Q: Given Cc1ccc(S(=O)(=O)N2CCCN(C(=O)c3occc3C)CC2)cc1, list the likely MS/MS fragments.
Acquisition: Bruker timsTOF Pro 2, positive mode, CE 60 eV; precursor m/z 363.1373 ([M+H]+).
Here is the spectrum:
109.0287 100
91.0548 17
81.0341 4
